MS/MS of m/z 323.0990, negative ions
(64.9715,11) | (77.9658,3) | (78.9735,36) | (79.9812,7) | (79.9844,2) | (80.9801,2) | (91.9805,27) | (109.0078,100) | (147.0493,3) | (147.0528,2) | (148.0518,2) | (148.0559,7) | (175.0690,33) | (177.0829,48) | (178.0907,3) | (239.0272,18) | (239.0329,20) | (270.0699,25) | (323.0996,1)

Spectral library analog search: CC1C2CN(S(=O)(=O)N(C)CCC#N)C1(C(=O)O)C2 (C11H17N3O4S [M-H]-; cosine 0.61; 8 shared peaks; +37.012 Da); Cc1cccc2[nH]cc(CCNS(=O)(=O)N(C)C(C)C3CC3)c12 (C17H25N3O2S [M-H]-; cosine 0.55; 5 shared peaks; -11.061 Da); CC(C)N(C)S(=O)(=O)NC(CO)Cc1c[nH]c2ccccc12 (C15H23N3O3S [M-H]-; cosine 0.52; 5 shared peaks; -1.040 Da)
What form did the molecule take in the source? [M-H]-
Monoisotopic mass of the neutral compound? 324.1056
Formulas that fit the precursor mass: C14H17FN4O2S (+2.0 ppm), C18H22Cl2O (+4.6 ppm), C11H15F3N4O4 (+5.4 ppm), C15H18FN2O3P (+7.3 ppm); 63 CHNOPSFCl formulas within 10 ppm
What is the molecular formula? C14H17FN4O2S
Elemental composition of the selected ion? C14H16FN4O2S-
Structure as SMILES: CN(CCC#N)S(=O)(=O)NCCc1c[nH]c2cc(F)ccc12
Compound: (2-cyanoethyl)({[2-(6-fluoro-1H-indol-3-yl)ethyl]sulfamoyl})methylamine
MS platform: Bruker timsTOF Pro 2
Collision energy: stepped 20/40/60 eV
CCS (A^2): 177.4
